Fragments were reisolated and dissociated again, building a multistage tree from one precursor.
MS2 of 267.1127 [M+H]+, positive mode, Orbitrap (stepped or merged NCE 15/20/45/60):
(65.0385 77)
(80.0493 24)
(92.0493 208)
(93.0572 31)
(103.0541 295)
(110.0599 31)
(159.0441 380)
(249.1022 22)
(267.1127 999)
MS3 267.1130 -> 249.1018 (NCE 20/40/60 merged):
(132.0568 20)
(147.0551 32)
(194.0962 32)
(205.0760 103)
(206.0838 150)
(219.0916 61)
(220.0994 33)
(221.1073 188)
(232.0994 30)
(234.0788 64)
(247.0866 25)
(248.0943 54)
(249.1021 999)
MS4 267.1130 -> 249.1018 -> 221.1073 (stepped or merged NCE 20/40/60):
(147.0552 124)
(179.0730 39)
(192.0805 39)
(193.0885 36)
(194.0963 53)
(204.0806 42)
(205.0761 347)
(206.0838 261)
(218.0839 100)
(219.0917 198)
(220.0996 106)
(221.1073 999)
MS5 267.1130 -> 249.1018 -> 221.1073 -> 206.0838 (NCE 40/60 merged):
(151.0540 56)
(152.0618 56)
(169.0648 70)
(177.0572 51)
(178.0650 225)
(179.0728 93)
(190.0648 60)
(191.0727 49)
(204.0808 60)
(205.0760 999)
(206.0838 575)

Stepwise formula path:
C16H15N2O2+ -(H2O)-> C16H13N2O+ -(CO)-> C15H13N2+ -(CH3)-> C14H10N2+
FORMULA	C16H14N2O2
SMILES	Cc1cccc2cc(C(=O)NCc3cccnc3)oc12
